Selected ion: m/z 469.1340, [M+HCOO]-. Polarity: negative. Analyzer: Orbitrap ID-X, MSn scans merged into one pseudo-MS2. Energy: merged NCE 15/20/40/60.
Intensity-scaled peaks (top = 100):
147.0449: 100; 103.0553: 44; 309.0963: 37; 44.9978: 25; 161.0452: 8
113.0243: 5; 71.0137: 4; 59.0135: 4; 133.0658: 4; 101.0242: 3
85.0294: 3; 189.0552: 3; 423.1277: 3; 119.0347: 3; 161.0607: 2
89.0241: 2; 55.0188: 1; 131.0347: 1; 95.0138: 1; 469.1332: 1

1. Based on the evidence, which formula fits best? C20H24O10
2. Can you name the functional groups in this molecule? ester; alcohol; glycoside; benzene ring
3. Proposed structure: C(=O)(OCC1OC(OC(=O)C=Cc2ccccc2)C(O)C(O)C1O)C(=C)C(O)CO
